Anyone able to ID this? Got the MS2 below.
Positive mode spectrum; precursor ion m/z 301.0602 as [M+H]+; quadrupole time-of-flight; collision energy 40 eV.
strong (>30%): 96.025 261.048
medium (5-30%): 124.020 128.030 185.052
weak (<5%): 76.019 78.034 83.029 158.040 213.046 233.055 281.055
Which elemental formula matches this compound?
C13H8F4N2O2
Compound:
N-(2-fluoro-4-hydroxyphenyl)-2-(trifluoromethyl)pyridine-3-carboxamide
Connectivity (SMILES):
O=C(Nc1ccc(O)cc1F)c1cccnc1C(F)(F)F
